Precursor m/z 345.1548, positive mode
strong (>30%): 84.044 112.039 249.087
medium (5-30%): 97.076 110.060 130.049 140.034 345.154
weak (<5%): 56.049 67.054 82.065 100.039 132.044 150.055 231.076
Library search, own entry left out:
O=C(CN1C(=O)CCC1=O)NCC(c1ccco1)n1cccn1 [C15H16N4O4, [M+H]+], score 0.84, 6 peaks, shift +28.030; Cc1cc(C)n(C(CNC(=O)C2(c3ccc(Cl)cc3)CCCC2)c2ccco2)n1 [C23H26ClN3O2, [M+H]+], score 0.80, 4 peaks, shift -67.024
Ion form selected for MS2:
[M+H]+
Calculate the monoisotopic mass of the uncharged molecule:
344.1485
Candidate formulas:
C15H22F2N4OS (-2.1 ppm), C13H25FO9 (-2.1 ppm), C17H20N4O4 (-2.7 ppm), C16H23F2N2O2P (+2.9 ppm), C17H26ClFN2S (-4.1 ppm); 29 CHNOPSFCl formulas within 5 ppm
Q: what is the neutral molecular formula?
C17H20N4O4
Precursor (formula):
C17H21N4O4+
Annotation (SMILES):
c1ccoc1C(CNC(=O)CN1C(=O)CCC1=O)n1nc(C)cc1C
Which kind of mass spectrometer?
Orbitrap ID-X
Energy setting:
merged NCE 15/20/60
